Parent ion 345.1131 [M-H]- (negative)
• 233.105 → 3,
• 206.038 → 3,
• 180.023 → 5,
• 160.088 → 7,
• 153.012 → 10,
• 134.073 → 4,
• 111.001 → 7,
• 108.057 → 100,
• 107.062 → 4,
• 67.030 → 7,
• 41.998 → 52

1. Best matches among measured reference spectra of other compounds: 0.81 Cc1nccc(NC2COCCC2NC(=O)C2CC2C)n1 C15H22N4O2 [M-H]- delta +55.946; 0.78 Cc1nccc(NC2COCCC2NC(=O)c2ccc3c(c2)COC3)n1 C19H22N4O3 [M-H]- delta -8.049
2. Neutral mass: 346.1197
3. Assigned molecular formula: C17H19ClN4O2
4. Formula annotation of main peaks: 160.088 C9H10N3-, 153.012 C8H6ClO-, 111.001 C6H4Cl-, 108.057 C5H6N3-, 41.998 CNO-
5. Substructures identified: amide, benzene ring, pyrimidine, aryl chloride
6. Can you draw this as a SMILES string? C1(NC(=O)c2ccc(Cl)cc2)CCOCC1Nc1ccnc(C)n1
7. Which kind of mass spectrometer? Orbitrap ID-X
8. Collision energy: 60% (normalized)
